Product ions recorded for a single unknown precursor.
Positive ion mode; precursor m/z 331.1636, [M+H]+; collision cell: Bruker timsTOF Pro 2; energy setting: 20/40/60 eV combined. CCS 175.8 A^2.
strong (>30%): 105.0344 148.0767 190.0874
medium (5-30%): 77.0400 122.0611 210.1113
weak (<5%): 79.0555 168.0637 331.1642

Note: [M+H]+ assumed; M = 331.1636 - 1.0073 = 330.1563 Da.
The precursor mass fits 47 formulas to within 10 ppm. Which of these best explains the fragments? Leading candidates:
C11H19FN8O3 -0.3 ppm, 100%
C16H21F3N2O2 +2.5 ppm, 100%
C14H18N8O2 +3.2 ppm, 100%
C18H22N2O4 -4.9 ppm, 100%
Candidates C16H21F3N2O2 and C14H18N8O2 share identical fragment coverage; final call C16H21F3N2O2 (+2.5 ppm, RDBE 6).
How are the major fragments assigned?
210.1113 C9H15F3NO+, loss of C7H7NO
190.0874 C11H12NO2+, loss of C5H10F3N
Bond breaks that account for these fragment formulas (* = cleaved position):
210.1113 *C(C)CC(=O)N(CCC)CC(F)(F)F
190.0874 *C(=O)CC(C)NC(=O)c1ccccc1
With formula C16H21F3N2O2, the structure that explains the spectrum is FC(F)(F)CN(CCC)C(=O)CC(C)NC(=O)c1ccccc1.
